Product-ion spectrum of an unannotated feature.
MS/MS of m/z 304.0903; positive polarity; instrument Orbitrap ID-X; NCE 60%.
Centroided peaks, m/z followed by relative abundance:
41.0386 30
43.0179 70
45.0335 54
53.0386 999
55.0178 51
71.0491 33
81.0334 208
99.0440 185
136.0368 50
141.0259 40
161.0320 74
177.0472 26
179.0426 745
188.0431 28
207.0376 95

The [M+H]+ assignment implies a neutral mass of 304.0903 - 1.0073 = 303.0830 Da.
24 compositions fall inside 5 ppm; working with C12H12F3N3O3 (-0.2 ppm; RDBE 7).
Going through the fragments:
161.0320 C6H4F3N2+, loss of C6H9NO3
141.0259 C6H3F2N2+, loss of C6H10FNO3
99.0440 C5H7O2+, loss of C7H6F3N3O
81.0334 C5H5O+, loss of C7H8F3N3O2
71.0491 C4H7O+, loss of C8H6F3N3O2
55.0178 C3H3O+, loss of C9H10F3N3O2
53.0386 C4H5+, loss of C8H8F3N3O3
45.0335 C2H5O+, loss of C10H8F3N3O2
43.0179 C2H3O+, loss of C10H10F3N3O2
In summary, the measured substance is Cc1cc(C(F)(F)F)nc(C(=O)NCC2(C(=O)O)CC2)n1, of composition C12H12F3N3O3.
